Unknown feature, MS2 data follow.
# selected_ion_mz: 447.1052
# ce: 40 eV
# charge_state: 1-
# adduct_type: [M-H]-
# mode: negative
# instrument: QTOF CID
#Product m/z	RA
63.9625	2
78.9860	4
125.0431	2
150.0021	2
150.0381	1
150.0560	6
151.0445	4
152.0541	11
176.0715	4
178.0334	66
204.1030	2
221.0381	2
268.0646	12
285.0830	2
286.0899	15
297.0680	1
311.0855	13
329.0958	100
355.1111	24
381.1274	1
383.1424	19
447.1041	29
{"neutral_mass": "448.1127", "precursor_ion": "C21H23N2O5S2-", "fragments": "355.1111 C19H19N2O3S-; 329.0958 C17H17N2O3S-; 178.0334 C9H8NOS-", "formula": "C21H24N2O5S2", "rdbe": "11", "groups": "amide, methoxy, benzene ring, thiophene", "smiles": "COc1ccccc1C(=O)Nc1sc2c(c1C(=O)NC1CCS(=O)(=O)C1)CCCC2"}
